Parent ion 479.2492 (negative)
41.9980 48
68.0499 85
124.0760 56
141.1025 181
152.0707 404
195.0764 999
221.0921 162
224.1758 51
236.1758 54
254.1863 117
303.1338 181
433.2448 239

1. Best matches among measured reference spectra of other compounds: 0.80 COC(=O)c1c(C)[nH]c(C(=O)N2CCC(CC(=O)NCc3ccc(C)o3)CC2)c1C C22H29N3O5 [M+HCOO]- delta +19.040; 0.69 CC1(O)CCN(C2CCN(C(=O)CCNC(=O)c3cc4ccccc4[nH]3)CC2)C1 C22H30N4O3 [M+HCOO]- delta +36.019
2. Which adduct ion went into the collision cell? [M+HCOO]-
3. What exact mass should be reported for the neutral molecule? 434.2529
4. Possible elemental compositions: C23H41ClFO2P (-1.6 ppm), C16H32F2N10S (+2.3 ppm), C22H34N4O5 (-4.4 ppm), C23H40F2OS2 (+4.9 ppm); 42 CHNOPSFCl formulas within 5 ppm
5. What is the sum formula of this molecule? C22H34N4O5
6. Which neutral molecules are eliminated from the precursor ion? CH2O2 (formic acid from the adduct) to 433.2448
7. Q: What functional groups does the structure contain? ester; amide; methoxy; tertiary amine; piperidine; morpholine
8. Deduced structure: COC(=O)c1c(C)[nH]c(C(=O)N2CCC(CC(=O)NCCN3CCOCC3)CC2)c1C
9. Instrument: Orbitrap ID-X
10. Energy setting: NCE 60
